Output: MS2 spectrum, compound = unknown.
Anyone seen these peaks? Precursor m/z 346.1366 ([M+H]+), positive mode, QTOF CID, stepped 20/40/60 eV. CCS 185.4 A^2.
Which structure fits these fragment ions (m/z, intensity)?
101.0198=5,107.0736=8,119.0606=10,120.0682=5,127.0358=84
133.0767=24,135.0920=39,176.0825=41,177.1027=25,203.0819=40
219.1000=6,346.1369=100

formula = C18H17F2N3O2
smiles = CN1CCC(=O)Nc2cc(C(=O)NCc3cc(F)ccc3F)ccc21
